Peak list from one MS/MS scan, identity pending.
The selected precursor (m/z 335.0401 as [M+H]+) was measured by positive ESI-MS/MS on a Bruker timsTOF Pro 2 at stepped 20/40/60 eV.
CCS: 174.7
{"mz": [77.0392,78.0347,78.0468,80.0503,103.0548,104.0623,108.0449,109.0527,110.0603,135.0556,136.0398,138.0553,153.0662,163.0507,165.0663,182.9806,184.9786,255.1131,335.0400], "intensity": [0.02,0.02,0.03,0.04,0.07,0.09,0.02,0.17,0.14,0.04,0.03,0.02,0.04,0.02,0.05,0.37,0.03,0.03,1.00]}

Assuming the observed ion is [M+H]+, M is 335.0401 - 1.0073 = 334.0328 Da.
Elemental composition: C15H15BrN2O2, +3.4 ppm, RDBE 9.
The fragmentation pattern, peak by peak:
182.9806 C8H8Br+, loss of C7H8N2O2
110.0603 C6H8NO+, loss of C9H8BrNO
109.0527 C6H7NO+, loss of C9H9BrNO
104.0623 C8H8+, loss of C7H8BrN2O2
103.0548 C8H7+, loss of C7H9BrN2O2
Suggested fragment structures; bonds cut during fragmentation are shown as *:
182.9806 *Cc1cccc(C)c1Br
110.0603 *c1ccn(C)c(=O)c1
109.0527 *c1ccn(C)c(=O)c1
104.0623 *Cc1cccc(C)c1*
This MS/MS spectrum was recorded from Cc1cccc(CNC(=O)c2ccn(C)c(=O)c2)c1Br, which has the formula C15H15BrN2O2.
